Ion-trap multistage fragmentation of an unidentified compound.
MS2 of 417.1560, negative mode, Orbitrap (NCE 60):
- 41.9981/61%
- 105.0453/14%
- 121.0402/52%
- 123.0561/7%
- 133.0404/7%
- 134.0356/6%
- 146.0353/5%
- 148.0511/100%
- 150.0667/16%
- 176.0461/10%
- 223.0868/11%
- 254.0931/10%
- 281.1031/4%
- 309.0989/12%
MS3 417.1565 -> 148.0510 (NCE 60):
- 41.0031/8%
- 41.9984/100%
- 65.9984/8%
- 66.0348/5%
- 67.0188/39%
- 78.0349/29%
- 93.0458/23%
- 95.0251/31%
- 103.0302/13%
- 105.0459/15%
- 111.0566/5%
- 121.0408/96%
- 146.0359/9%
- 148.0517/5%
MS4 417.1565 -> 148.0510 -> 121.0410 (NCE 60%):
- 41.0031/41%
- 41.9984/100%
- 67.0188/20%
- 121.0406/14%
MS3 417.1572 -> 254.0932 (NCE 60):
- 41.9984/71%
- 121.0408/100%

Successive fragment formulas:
C23H21N4O4- -(C16H15NO3)-> C7H6N3O- -(CHN)-> C6H5N2O-
C23H21N4O4- -(C9H9NO2)-> C14H12N3O2-
Adduct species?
[M-H]-
What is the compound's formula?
C23H22N4O4
Which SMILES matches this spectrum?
O=C(NCc1ccc(C(=O)N2CCc3c(nc[nH]c3=O)C2)cc1)OCc1ccccc1
